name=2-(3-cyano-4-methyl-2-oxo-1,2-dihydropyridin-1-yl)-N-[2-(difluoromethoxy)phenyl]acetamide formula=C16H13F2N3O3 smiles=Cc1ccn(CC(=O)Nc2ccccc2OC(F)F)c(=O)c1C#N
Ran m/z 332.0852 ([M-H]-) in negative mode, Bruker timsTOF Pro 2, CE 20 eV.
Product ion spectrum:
m/z (Th) = 332.0855, 147.0564, 282.0892, 118.0302, 173.0357, 133.0410, 264.0781, 292.0729, 193.0426
rel_int = 100, 86, 29, 28, 26, 12, 8, 5, 3
CCS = 173.5
